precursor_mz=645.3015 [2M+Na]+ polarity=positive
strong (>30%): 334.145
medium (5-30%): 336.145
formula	C16H25NO3S
fragments	334.145 C16H25NNaO3S+
instrument	Bruker timsTOF Pro 2
collision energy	20/40/60 eV combined
ccs	244.4
